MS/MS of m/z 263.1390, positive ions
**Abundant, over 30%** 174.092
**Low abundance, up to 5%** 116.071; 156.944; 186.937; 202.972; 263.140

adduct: [M+H]+
formula: C14H18N2O3
class: Tryptamines and derivatives
smiles: c1c(O)ccc2[nH]c(C)c(CCNC(=O)COC)c12
name: SPR inhibitor 3
instrument: Orbitrap ID-X
collision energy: NCE 20%
